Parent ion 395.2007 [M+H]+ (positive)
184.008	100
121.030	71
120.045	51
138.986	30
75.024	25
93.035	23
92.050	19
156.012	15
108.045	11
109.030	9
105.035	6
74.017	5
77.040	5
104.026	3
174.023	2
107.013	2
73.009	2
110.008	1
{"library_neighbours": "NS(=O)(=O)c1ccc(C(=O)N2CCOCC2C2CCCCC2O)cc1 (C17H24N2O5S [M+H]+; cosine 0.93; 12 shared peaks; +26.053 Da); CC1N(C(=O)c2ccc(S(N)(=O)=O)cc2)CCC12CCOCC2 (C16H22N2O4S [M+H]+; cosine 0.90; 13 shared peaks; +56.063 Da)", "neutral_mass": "394.1926", "candidate_formulas": "C20H30N2O4S (+2.0 ppm), C18H32FO6P (+3.5 ppm), C11H29F3N8S2 (+6.5 ppm); 84 CHNOPSFCl formulas within 10 ppm", "formula": "C20H30N2O4S", "precursor_ion": "C20H31N2O4S+", "diagnostic_ions": "105.035 = benzoyl; 77.040 = phenyl", "smiles": "CCCCC(NS(=O)(=O)c1ccc(C(=O)N2CCOCC2)cc1)C1CCC1", "instrument": "Bruker timsTOF Pro 2", "collision_energy": "60 eV", "ccs": "202.4"}
